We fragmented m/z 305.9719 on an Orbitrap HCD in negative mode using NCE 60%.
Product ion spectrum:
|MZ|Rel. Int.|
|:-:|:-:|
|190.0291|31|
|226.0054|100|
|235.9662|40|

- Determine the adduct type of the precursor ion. [M-H]-
- State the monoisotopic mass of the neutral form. 306.9803
- Formulas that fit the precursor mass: C11H3FN3O5P (-0.8 ppm), C12H3ClFN3O4 (-1.4 ppm), C14H7Cl2NO3 (-3.7 ppm), C11H6ClF3NO2P (+4.9 ppm); 28 CHNOPSFCl formulas within 5 ppm
- Deduce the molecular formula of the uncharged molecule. C14H7Cl2NO3
- Give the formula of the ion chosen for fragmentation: C14H6Cl2NO3-
- Give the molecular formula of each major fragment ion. 226.0054 C13H5ClNO-, 190.0291 C13H4NO-
- Suggested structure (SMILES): O=C(O)c1ccc(-c2nc3cc(Cl)cc(Cl)c3o2)cc1
